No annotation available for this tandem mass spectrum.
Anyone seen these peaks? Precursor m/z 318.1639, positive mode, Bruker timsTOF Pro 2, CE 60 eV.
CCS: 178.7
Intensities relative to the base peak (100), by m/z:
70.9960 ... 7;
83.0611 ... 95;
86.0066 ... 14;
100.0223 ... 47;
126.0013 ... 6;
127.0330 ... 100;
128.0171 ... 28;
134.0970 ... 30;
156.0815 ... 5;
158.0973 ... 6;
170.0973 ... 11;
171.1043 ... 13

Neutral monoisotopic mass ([M+H]+): 318.1639 - 1.0073 = 317.1566 Da
Candidates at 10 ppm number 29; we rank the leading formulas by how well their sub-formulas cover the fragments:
C17H23N3OS +1.4 ppm, 95%
C14H24FN3O2S -2.2 ppm, 88%
C14H27N3OS2 -9.2 ppm, 88%
C10H20FN9S +6.3 ppm, 85%
Scoring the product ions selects C17H23N3OS (mass error +1.4 ppm, RDBE 8).
Annotated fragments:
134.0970 C9H12N+, loss of C8H12N2OS
127.0330 C5H7N2S+, loss of C12H17NO
126.0013 C5H4NOS+, loss of C12H20N2
100.0223 C4H6NS+, loss of C13H18N2O
86.0066 C3H4NS+, loss of C14H20N2O
Fragment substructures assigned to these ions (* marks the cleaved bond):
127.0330 *Cc1csc(N(*)C)n1
100.0223 *Cc1csc(*)n1
86.0066 *c1csc(*)n1
Spectrum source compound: CCN(Cc1csc(N(C)C(C)=O)n1)c1cc(C)cc(C)c1, C17H23N3OS.
